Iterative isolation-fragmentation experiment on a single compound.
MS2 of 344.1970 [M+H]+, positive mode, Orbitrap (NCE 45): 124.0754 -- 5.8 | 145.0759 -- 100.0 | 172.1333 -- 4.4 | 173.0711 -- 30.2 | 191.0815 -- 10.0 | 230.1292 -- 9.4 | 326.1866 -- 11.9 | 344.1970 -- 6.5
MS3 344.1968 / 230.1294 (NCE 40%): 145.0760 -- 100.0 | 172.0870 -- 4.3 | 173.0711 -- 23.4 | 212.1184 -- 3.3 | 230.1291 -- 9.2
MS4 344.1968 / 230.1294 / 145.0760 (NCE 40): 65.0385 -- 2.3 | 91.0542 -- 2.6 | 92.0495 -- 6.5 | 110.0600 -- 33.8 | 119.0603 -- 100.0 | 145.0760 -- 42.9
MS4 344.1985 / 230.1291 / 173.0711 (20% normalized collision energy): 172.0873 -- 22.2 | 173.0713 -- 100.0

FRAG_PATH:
C19H26N3O3+, minus C6H10O2 gives C13H16N3O+, minus C4H7NO gives C9H9N2+
C19H26N3O3+, minus C6H10O2 gives C13H16N3O+, minus C3H7N gives C10H9N2O+
- Which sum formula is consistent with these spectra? C19H25N3O3
- Tentative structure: Cc1cccn2cc(CC(=O)N3CC(C)OC4(CCOCC4)C3)nc12
